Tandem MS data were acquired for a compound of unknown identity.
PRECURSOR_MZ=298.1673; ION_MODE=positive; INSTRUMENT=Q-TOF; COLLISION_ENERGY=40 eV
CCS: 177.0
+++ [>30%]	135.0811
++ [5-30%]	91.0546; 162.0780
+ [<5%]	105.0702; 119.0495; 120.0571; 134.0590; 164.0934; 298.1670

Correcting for [M+H]+, the parent compound comes out at 298.1673 - 1.0073 = 297.1600 Da.
Formula: C16H19N5O, +3.6 ppm, RDBE 10 (one of 19 candidates at 10 ppm).
Given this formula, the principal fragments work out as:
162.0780 C7H8N5+, loss of C9H12O
135.0811 C9H11O+, loss of C7H9N5
91.0546 C7H7+, loss of C9H13N5O; benzyl/tropylium
Record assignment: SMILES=COc1ccc(CN(C)c2ccc3nc(C)nn3n2)cc1C; formula=C16H19N5O
